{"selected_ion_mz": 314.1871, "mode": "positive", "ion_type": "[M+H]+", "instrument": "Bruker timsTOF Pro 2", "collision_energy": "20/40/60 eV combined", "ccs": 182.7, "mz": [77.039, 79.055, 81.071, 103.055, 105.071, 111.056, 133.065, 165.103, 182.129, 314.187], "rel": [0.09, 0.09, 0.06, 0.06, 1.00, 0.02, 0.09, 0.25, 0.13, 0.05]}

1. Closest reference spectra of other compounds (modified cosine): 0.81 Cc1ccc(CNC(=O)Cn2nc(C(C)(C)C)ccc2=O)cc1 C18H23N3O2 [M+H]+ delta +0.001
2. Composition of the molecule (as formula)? C18H23N3O2
3. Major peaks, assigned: 182.129 C9H16N3O+, 165.103 C9H13N2O+, 105.071 C8H9+
4. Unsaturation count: 9
5. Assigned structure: Cc1noc(C2CCC(NC3COCc4ccccc43)CC2)n1
